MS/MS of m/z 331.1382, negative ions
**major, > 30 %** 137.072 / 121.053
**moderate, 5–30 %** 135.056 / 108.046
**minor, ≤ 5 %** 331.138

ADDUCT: [M-H]-
NEUTRAL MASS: 332.1460
FORMULA: C14H19F3N4O2
SMILES: Cc1c[nH]c(=O)c(CNC(=O)NC2CCN(CC(F)(F)F)C2)c1
INSTRUMENT: Orbitrap ID-X, MSn scans merged into one pseudo-MS2
COLLISION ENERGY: merged NCE 20/30/40/60
